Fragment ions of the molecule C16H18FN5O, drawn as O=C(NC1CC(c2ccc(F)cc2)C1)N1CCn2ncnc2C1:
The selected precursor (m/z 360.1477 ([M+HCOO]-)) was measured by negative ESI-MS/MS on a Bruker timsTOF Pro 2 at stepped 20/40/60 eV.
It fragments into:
| m/z | rel. int. |
|---|---|
| 123.068 | 100 |
| 314.145 | 42 |
| 81.034 | 24 |
| 121.055 | 3 |
